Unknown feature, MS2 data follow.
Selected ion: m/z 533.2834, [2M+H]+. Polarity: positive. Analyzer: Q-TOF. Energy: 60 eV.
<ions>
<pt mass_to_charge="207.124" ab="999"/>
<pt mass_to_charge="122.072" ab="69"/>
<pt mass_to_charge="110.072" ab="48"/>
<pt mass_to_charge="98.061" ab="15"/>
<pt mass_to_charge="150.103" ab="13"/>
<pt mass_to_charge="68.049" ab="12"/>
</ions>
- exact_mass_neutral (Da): 266.1379
- Parent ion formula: C24H37N8O6+
- Fragment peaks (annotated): 207.124 C10H15N4O+, 122.072 C6H8N3+, 110.072 C5H8N3+
- So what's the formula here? C12H18N4O3
- Note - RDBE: 6
- Which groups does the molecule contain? amide; methoxy; pyrazole
- Tentative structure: CNC(=O)C1CN(C(=O)C(OC)c2cnn(C)c2)C1
